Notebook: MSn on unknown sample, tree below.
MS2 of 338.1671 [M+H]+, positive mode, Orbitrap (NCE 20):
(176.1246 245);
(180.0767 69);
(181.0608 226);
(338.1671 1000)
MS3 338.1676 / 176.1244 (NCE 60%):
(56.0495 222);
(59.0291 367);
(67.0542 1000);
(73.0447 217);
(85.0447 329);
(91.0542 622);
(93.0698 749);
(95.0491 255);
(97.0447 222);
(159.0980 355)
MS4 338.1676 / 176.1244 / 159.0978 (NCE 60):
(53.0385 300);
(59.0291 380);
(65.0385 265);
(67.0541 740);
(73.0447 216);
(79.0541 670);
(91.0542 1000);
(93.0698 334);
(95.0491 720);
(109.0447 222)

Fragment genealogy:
C17H22F2N3O2+, minus C8H6N2O2 gives C9H16F2N+, minus H3N gives C9H13F2+
{"formula": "C17H21F2N3O2", "smiles": "O=C(c1cnc(C2CC2)[nH]c1=O)N1C2CCC1CC(CC(F)F)C2"}
